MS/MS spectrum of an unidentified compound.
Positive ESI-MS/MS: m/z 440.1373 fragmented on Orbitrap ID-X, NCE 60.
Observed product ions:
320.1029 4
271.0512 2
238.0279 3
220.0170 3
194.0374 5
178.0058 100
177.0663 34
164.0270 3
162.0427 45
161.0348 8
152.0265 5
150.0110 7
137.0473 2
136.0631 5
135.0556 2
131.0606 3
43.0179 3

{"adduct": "[M+H]+", "formula": "C23H22ClN3O4", "smiles": "Cc1onc(-c2ccccc2Cl)c1C(=O)Nc1ccc2c(c1)OCC(C)(C)C(=O)N2C"}
